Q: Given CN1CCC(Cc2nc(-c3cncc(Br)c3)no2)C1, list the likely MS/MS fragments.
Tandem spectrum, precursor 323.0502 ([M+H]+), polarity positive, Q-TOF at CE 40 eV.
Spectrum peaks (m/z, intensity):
67.0426 Th, 35 C4H5N+; 69.0343 Th, 53; 82.0658 Th, 1000 C5H8N+; 83.0734 Th, 360 C5H9N+; 96.0818 Th, 71 C6H10N+; 98.0975 Th, 48 C6H12N+; 108.0815 Th, 52; 119.0490 Th, 37; 126.0919 Th, 564; 197.9666 Th, 310 C6H5BrN3+; 237.9982 Th, 38 C9H9BrN3+; 323.0518 Th, 26 C13H16BrN4O+
